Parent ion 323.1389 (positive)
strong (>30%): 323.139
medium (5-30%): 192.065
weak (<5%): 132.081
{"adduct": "[M+H]+", "neutral_mass": "322.1317", "candidate_formulas": "C19H18N2O3 (-0.4 ppm), C10H20FN6O3P (-0.7 ppm), C15H22F3O2P (+2.1 ppm), C13H24Cl2N4O (-3.4 ppm); 23 CHNOPSFCl formulas within 5 ppm", "formula": "C19H18N2O3", "precursor_ion": "C19H19N2O3+", "groups": "lactam, methoxy, benzene ring", "name": "6,7-dimethoxy-2-(4-methylphenyl)-3,3a-dihydro-8H-pyrazolo[5,1-a]isoindol-8-one", "smiles": "COc1ccc2c(c1OC)C(=O)N1N=C(c3ccc(C)cc3)CC21", "instrument": "Orbitrap ID-X", "collision_energy": "NCE 20"}
